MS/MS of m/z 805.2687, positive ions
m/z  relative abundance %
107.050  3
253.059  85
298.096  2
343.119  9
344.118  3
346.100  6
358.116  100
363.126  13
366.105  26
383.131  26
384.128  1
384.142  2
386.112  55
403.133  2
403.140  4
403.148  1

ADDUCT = [2M+H]+
FORMULA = C20H17F3N4O2
PRECURSOR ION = C40H35F6N8O4+
FRAGMENTS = 383.131 C20H17F2N4O2+; 366.105 C20H14F2N3O2+; 358.116 C19H15F3N3O+; 343.119 C20H15N4O2+; 253.059 C12H8F3N2O+
SMILES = c1(C(=O)Nc2ccc(CC(N)=O)cc2)cnn(-c2ccccc2C)c1C(F)(F)F
INSTRUMENT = Bruker timsTOF Pro 2
COLLISION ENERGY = 60 eV
CCS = 290.0
